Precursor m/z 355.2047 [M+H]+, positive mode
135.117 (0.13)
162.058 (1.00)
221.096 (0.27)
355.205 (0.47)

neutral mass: 354.1977
formula: C18H30N2O3S
smiles: CN(CC(=O)N(C)C1C2CC3CC(C2)CC1C3)C1CCS(=O)(=O)C1
instrument: Orbitrap ID-X
collision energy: NCE 20%
